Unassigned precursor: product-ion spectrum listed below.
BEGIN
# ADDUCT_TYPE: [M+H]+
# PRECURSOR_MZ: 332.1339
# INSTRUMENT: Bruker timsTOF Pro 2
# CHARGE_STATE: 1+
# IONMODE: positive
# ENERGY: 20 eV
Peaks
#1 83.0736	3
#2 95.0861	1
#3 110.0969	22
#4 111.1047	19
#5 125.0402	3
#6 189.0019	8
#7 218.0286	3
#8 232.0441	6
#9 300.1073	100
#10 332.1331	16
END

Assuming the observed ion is [M+H]+, M is 332.1339 - 1.0073 = 331.1266 Da.
Even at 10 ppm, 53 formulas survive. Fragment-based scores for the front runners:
C15H22FNO4S +3.8 ppm, 96%
C11H21N7OS2 +5.2 ppm, 98%
C12H20F3NO6 +7.1 ppm, 98%
C10H17N7O6 +7.8 ppm, 98%
Equally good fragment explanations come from C15H22FNO4S and C10H17N7O6. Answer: C15H22FNO4S, with +3.8 ppm error and RDBE 5.
Top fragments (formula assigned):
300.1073 C14H19FNO3S+, loss of methanol (CH4O)
232.0441 C9H11FNO3S+, loss of C6H12O
189.0019 C7H6FO3S+, loss of C8H17NO
111.1047 C7H13N+, loss of C8H10FO4S
110.0969 C7H12N+, loss of C8H11FO4S
Fragment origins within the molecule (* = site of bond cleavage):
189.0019 *S(=O)(=O)c1ccc(F)c(OC)c1
111.1047 *CC1CCCCN(*)C1
110.0969 *CC1CCCCN(*)C1
This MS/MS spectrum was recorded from COCC1CCCCN(S(=O)(=O)c2ccc(F)c(OC)c2)C1, which has the formula C15H22FNO4S.
